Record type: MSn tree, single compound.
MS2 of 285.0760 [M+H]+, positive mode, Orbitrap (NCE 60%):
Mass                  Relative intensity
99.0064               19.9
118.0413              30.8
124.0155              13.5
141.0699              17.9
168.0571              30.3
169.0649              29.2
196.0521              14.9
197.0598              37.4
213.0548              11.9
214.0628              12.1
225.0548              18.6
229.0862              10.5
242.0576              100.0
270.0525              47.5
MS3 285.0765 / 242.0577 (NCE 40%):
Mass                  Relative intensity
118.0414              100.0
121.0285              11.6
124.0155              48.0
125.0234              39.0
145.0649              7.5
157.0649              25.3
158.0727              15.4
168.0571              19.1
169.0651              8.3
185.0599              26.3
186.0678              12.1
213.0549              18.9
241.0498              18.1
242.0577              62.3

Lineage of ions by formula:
C16H13O5+, minus C2H3O gives C14H10O4+
FORMULA: C16H12O5
CLASS: Phenylpropanoids and polyketides > Isoflavonoids > Isoflav-2-enes
NP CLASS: Shikimates and Phenylpropanoids; Isoflavonoids
NAME: Glycitein
SMILES: COc1cc2c(=O)c(-c3ccc(O)cc3)coc2cc1O
